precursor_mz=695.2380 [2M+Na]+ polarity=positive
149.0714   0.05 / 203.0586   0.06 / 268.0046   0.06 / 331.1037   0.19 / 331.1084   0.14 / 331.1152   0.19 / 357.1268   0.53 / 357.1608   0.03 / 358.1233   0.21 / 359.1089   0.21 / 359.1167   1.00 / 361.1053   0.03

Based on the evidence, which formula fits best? C15H20N4O3S
Calc. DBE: 8
Molecular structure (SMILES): OC(COc1ccccc1)CSc1nnnn1CC1CCCO1
MS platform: Bruker timsTOF Pro 2
Energy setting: 40 eV
CCS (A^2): 247.8
